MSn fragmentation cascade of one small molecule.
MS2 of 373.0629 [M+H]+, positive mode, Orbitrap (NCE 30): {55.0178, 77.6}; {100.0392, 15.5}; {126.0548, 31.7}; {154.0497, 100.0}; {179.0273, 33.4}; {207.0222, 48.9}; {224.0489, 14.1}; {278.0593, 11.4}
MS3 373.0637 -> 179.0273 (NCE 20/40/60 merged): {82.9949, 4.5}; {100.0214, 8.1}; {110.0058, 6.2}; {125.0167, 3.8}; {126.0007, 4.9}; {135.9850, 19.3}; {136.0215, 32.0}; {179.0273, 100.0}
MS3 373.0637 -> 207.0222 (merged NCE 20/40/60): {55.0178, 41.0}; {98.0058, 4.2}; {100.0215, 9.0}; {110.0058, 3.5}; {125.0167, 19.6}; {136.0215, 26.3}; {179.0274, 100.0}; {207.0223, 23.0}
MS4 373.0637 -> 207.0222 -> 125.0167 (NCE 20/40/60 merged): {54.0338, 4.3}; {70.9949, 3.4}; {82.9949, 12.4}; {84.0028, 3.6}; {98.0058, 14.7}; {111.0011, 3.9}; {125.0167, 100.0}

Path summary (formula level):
C13H17N4O5S2+ -(C5H10N2O4S)-> C8H7N2OS+
C13H17N4O5S2+ -(C4H10N2O3S)-> C9H7N2O2S+ -(C4H2O2)-> C5H5N2S+
Formula: C13H16N4O5S2
Smiles: CS(=O)(=O)NC(=O)CCNC(=O)CCc1nc(-c2ccsc2)no1
